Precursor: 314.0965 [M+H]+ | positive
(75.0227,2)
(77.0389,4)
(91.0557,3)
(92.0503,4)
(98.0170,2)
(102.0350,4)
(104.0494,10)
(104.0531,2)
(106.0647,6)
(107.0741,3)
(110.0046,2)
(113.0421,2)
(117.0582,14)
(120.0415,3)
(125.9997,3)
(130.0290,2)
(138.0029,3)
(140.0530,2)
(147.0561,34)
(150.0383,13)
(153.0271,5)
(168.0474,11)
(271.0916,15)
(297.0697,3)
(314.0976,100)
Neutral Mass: 313.0885
Candidate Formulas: C16H15N3O2S (+2.3 ppm), C10H17F2N3O4S (-5.0 ppm), C8H11F4N7O2 (-5.8 ppm), C9H12FN9OS (+7.2 ppm), C10H17ClF5NO2 (+7.7 ppm); 52 CHNOPSFCl formulas within 10 ppm
Formula: C16H15N3O2S
Fragments: 297.0697 C16H13N2O2S+, 271.0916 C15H15N2OS+, 104.0494 C7H6N+, 102.0350 C7H4N+, 92.0503 C6H6N+, 77.0389 C6H5+
Neutral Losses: H3N (ammonia) to 297.0697, CHNO (isocyanic acid) to 271.0916
Smiles: CC(C)c1csc2nc(-c3cccc(C(N)=O)c3)[nH]c(=O)c12
Instrument: Bruker timsTOF Pro 2
Collision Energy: stepped 20/40/60 eV
Ccs: 176.5
